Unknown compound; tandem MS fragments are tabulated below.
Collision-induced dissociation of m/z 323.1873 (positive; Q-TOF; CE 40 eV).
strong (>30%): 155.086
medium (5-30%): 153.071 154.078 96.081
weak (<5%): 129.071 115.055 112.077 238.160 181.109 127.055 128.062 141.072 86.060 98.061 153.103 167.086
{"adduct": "[M+H]+", "neutral_mass": "322.1794", "formula": "C19H22N4O", "rdbe": "11", "smiles": "OC1(Cn2ccnn2)CCN(CCc2ccc3ccccc3c2)C1"}
